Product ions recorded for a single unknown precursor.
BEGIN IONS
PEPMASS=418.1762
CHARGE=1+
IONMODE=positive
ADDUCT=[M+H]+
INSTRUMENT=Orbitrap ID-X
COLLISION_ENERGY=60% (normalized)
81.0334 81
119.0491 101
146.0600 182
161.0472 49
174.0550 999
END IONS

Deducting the [M+H]+ adduct from the precursor gives 418.1762 - 1.0073 = 417.1689 Da.
5 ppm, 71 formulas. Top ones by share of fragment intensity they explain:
C24H23N3O4 +0.2 ppm, 100%
C14H21F2N9O4 +1.1 ppm, 100%
C17H23N9O2S -1.5 ppm, 100%
C16H27N5O6S +1.7 ppm, 100%
Parsimony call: C24H23N3O4 (+0.2 ppm, RDBE 15) beats C14H21F2N9O4, which covers the fragments equally but needs more heteroatom kinds.
Interpretation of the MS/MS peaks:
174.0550 C10H8NO2+, loss of C14H16N2O2
161.0472 C9H7NO2+, loss of C15H17N2O2
146.0600 C9H8NO+, loss of C15H16N2O3
81.0334 C5H5O+, loss of C19H19N3O3
Possible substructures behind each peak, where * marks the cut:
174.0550 *C(=O)c1cc2ccc(OC)cc2[nH]1
161.0472 *Oc1ccc2cc(C(*)=O)[nH]c2c1
146.0600 *c1cc2ccc(OC)cc2[nH]1
81.0334 *Cc1ccco1
We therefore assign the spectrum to COc1ccc2cc(C(=O)NC(Cc3ccccc3)C(=O)NCc3ccco3)[nH]c2c1, a compound of formula C24H23N3O4.
